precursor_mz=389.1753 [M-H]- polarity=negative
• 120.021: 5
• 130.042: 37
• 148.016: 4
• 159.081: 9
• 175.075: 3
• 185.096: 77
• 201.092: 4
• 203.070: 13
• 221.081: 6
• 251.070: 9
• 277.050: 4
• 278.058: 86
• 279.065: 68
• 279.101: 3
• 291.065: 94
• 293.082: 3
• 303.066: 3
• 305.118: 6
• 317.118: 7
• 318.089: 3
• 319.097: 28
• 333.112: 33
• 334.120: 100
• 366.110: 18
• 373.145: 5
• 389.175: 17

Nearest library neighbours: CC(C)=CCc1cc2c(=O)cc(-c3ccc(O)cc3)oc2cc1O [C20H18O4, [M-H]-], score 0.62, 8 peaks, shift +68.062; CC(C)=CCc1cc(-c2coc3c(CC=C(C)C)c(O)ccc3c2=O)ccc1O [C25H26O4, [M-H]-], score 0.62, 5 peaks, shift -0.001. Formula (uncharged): C25H26O4. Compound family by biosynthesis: Shikimates and Phenylpropanoids / Flavonoids / Flavones. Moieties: phenol; benzene ring; prenyl. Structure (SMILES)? c1(-c2cc(=O)c3cc(CC=C(C)C)c(O)cc3o2)ccc(O)c(CC=C(C)C)c1. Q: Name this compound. Licoflavone B. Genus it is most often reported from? Glycyrrhiza. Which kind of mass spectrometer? Orbitrap ID-X. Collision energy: NCE 60%.
